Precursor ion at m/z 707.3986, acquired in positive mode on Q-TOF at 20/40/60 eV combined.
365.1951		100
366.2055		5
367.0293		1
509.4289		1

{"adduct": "[2M+Na]+", "neutral_mass": "342.2056", "formula": "C19H26N4O2", "fragments": "365.1951 C19H26N4NaO2+", "rdbe": "9"}
